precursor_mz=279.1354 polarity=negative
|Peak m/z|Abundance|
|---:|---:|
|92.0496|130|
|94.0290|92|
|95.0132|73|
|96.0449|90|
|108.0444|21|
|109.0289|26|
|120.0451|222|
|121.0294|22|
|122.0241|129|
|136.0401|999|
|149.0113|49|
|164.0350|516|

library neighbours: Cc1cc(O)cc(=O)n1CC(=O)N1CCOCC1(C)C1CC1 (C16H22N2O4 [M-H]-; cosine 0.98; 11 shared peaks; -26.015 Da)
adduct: [M-H]-
candidate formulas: C14H20N2O4 (+1.3 ppm), C17H19F3 (-4.3 ppm), C9H21ClN6O2 (+4.4 ppm), C13H25ClO4 (-5.2 ppm), C12H17FN6O (-7.5 ppm); 18 CHNOPSFCl formulas within 10 ppm
formula: C14H20N2O4
smiles: Cc1cc(O)cc(=O)n1CC(=O)N1CCOCC(C)C1
instrument: Bruker timsTOF Pro 2
collision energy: 40 eV
ccs: 164.4
